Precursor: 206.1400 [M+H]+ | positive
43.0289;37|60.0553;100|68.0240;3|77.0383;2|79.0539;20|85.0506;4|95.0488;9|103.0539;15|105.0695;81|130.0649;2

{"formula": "C10H15N5", "class": "Guanidines", "smiles": "C(N)(N=C(N)N)=NCCc1ccccc1", "name": "Phenformin", "instrument": "Orbitrap ID-X", "collision_energy": "60% (normalized)"}
